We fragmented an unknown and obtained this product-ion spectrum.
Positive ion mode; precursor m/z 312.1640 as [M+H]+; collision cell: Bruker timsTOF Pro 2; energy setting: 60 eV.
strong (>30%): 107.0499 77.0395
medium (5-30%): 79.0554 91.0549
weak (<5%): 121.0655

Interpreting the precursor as [M+H]+ gives M = 312.1640 - 1.0073, i.e. 311.1567 Da.
formula_candidates=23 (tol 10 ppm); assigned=C16H25NO3S; error=+3.9 ppm; rdbe=5
Given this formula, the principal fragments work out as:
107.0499 C7H7O+, loss of C9H19NO2S
91.0549 C7H7+, loss of C9H19NO3S; benzyl/tropylium
79.0554 C6H7+, loss of C10H19NO3S
77.0395 C6H5+, loss of C10H21NO3S; phenyl
Fragment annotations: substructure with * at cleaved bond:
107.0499 *Cc1ccccc1O*
91.0549 *Cc1ccccc1*
79.0554 *c1ccccc1*
77.0395 *c1ccccc1*
All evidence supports C16H25NO3S with the connectivity C1(N(CC)Cc2ccccc2OC(C)C)CCS(=O)(=O)C1.
